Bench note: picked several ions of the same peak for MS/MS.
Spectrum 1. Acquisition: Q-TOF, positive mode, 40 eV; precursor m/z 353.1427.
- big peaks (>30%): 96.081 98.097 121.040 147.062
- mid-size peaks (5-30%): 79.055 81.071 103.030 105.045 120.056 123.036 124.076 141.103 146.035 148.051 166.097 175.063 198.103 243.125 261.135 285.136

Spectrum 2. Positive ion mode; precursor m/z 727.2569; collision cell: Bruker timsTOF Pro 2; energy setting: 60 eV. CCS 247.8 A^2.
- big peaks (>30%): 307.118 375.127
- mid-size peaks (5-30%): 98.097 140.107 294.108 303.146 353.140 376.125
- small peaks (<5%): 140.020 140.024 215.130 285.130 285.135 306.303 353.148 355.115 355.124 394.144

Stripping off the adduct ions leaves 352.1354 from 353.1427 as [M+H]+, 352.1338 from 727.2569 as [2M+Na]+.
Determine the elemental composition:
C16H18F2N4O3
Annotated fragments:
from the [M+H]+ precursor, 166.097 C8H12N3O+, 148.051 C7H6N3O+, 98.097 C6H12N+, 96.081 C6H10N+, 81.071 C6H9+
Annotated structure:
CC(=O)NC(c1nc(-c2ccnc(OC(F)F)c2)no1)C1CCCC1
